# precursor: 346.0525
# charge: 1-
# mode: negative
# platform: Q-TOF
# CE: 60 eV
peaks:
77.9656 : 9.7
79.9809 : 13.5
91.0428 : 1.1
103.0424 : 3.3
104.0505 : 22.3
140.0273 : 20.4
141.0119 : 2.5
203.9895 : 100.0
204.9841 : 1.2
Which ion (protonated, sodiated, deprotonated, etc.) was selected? [M-H]-
Elemental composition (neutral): C14H18ClNO5S
Structure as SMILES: Cc1ccc(S(=O)(=O)NCC2(C(=O)O)CCOCC2)cc1Cl
